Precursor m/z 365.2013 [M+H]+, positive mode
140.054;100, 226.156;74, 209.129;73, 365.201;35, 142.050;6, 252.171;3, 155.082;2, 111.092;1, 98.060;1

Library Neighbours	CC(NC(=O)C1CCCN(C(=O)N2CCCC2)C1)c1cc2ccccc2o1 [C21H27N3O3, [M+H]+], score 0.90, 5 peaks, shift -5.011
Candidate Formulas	C18H28N4O2S (+2.0 ppm), C14H28N4O7 (-4.9 ppm), C15H29ClF4N2O (+9.8 ppm); 47 CHNOPSFCl formulas within 10 ppm
Formula	C18H28N4O2S
Smiles	C1CCN(C(=O)N2CCCC(C(=O)NC(C)c3sc(C)nc3C)C2)C1
Instrument	Bruker timsTOF Pro 2
Collision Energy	20 eV
Ccs	195.6
